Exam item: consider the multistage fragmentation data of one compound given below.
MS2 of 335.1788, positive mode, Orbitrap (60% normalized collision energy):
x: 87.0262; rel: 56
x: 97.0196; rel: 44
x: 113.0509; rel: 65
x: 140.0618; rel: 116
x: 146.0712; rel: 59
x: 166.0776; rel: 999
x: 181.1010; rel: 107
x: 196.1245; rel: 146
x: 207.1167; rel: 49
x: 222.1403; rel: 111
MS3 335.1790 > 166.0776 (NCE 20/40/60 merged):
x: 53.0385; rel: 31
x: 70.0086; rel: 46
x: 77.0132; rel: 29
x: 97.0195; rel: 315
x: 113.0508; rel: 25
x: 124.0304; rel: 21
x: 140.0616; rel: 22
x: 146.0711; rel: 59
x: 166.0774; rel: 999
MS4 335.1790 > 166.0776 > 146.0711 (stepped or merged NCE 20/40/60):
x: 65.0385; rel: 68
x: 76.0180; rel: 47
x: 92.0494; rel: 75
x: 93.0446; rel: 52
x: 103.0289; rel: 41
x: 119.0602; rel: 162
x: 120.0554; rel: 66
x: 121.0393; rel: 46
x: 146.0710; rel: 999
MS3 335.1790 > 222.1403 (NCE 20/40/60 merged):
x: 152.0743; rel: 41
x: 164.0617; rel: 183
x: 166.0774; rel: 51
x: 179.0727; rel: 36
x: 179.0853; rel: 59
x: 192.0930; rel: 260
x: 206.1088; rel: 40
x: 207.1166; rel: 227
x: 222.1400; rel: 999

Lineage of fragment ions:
C16H21F2N6+ -(C8H12FN3)-> C8H9FN3+ -(FH)-> C8H8N3+
C16H21F2N6+ -(C4H4FN3)-> C12H17FN3+
- What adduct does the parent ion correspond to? [M+H]+
- Top-ranked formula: C16H20F2N6
- Tentative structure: CC(C)(C)c1ncnc(N2CCN(c3ncncc3F)CC2)c1F
